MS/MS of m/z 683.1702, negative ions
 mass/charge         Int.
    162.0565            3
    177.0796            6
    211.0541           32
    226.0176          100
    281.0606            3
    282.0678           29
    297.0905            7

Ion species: [2M-H]-. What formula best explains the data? C14H18N2O6S. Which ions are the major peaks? 297.0905 C13H17N2O4S-, 226.0176 C9H8NO4S-, 211.0541 C9H11N2O2S-. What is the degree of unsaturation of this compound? 7. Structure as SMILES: c1(S(=O)(=O)NC2CC2)cccc(NC(=O)C(C)(OC)C(=O)O)c1. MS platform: Bruker timsTOF Pro 2. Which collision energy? 60 eV. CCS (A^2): 237.8.
